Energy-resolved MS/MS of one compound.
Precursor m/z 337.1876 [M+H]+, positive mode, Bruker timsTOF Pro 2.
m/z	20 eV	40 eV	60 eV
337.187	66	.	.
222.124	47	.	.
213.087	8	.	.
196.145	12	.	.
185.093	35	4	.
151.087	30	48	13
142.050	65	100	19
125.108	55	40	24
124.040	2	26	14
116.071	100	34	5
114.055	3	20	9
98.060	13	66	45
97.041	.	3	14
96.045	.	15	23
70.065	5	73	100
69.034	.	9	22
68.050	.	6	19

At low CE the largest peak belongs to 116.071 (C5H10NO2+); by high CE, 70.065 (C4H8N+) is largest.
- Assigned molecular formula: C16H24N4O4
- Any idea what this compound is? 1-{[1-(3-cyclohexyl-1,2,4-oxadiazol-5-yl)ethyl]carbamoyl}pyrrolidine-3-carboxylic acid
- Structure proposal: OC(=O)C1CCN(C(=O)NC(C)c2nc(C3CCCCC3)no2)C1
